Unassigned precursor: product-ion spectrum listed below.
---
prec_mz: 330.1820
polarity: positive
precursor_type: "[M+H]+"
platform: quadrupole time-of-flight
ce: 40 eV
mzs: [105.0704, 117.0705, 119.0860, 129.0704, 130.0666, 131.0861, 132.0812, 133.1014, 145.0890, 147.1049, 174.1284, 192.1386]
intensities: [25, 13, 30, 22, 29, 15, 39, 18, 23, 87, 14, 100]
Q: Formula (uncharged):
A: C18H23N3O3
Q: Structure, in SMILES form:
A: C(NC(=O)N1CCOC(c2ccc(CC)cc2)C1)c1cc(C)no1
